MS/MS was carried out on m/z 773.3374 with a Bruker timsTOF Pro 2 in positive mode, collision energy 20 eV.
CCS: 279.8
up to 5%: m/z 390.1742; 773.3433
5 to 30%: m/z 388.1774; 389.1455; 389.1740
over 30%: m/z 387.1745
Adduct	[2M+H]+
Formula	C21H26N2O3S
Precursor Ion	C42H53N4O6S2+
